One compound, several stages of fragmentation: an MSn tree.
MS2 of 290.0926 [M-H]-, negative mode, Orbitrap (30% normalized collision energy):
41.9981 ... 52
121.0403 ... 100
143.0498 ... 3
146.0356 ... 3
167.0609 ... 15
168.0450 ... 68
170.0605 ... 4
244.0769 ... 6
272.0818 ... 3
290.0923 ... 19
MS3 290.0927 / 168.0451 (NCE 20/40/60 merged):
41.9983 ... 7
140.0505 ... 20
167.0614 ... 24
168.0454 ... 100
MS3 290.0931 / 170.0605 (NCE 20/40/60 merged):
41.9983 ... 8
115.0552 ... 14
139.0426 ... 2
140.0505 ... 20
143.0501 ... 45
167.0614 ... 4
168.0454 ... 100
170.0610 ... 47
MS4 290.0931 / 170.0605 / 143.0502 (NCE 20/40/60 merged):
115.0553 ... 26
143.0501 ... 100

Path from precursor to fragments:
C17H12N3O2-, minus C6H6N2O gives C11H6NO-
C17H12N3O2-, minus C6H4N2O gives C11H8NO-, minus CHN gives C10H7O-
Formula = C17H13N3O2
Smiles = O=C(NN=Cc1c(O)ccc2ccccc12)c1ccncc1
